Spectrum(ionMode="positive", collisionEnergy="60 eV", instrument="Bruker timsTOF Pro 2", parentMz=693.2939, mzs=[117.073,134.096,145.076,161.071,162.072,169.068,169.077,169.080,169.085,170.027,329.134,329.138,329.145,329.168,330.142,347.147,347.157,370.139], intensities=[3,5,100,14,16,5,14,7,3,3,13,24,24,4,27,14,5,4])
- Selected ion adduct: [2M+H]+
- Formula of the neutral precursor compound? C20H18N4O2
- What's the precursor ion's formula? C40H37N8O4+
- Determine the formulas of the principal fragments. 329.138 C20H17N4O+; 169.077 C11H9N2+; 145.076 C9H9N2+
- RDBE: 14
- Which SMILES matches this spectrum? Cc1[nH]c(=O)c(C#N)c(C)c1CCC(=O)Nc1cccc2cccnc12
